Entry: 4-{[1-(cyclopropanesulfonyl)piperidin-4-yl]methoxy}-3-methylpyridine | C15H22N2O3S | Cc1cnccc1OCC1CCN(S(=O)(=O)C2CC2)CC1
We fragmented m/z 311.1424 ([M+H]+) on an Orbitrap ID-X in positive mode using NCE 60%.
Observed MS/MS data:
strong (>30%): 41.0384 138.1273 202.0895
medium (5-30%): 68.0491 69.0695 70.0647 84.0803 96.0803 97.0882 98.0960 105.0001 109.0882 110.0596
weak (<5%): 42.0336 67.0538 134.0267
